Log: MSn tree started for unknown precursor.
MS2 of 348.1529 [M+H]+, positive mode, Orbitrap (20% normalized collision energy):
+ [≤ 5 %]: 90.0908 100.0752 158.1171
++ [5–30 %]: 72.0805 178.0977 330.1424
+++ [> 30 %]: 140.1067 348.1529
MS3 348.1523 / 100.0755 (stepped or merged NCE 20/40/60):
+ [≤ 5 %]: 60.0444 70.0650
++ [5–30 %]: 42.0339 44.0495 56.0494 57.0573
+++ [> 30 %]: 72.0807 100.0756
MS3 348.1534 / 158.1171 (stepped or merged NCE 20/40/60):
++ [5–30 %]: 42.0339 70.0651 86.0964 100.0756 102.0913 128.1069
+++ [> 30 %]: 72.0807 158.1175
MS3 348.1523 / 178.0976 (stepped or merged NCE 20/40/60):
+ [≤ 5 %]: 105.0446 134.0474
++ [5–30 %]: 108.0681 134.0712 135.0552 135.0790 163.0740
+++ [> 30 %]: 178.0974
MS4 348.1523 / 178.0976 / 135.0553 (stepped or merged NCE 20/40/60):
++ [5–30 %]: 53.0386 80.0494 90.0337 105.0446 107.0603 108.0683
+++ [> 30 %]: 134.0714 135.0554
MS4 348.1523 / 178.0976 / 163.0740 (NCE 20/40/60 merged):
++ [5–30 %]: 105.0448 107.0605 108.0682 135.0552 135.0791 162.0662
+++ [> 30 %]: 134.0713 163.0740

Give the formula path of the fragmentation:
C15H21F3N3O3+, minus C10H11F3N2O2 gives C5H10NO+
C15H21F3N3O3+, minus C7H5F3N2O gives C8H16NO2+
C15H21F3N3O3+, minus C6H9F3O2 gives C9H12N3O+, minus C2H5N gives C7H7N2O+
C15H21F3N3O3+, minus C6H9F3O2 gives C9H12N3O+, minus CH3 gives C8H9N3O+
{"formula": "C15H20F3N3O3", "smiles": "CC1COCC(CO)(CNC(=O)c2ccnc(C(F)(F)F)c2)N1C"}
